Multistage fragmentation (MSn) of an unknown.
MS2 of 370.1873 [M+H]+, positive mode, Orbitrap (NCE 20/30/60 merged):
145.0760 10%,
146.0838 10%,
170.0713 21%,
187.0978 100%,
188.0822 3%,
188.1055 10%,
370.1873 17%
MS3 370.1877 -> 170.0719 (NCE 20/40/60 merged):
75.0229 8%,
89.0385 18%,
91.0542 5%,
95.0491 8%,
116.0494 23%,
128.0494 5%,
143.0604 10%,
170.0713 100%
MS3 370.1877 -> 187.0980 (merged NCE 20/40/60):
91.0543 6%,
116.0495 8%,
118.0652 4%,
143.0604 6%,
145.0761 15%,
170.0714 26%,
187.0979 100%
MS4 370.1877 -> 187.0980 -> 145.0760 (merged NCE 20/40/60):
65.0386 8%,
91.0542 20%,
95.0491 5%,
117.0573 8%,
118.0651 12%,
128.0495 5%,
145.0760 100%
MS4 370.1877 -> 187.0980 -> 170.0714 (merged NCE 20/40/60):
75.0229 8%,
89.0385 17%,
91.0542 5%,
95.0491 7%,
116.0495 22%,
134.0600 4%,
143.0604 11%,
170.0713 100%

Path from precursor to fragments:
C19H24N5O3+ -(C9H16N2O3)-> C10H8N3+
C19H24N5O3+ -(C9H13NO3)-> C10H11N4+ -(CH2N2)-> C9H9N2+
C19H24N5O3+ -(C9H13NO3)-> C10H11N4+ -(H3N)-> C10H8N3+
Q: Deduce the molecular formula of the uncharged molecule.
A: C19H23N5O3
Q: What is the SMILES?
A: Nc1nc(N)nc2ccc(CNc3cc(OC)c(OC)c(OC)c3)c(C)c12
Q: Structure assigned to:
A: trimetrexate
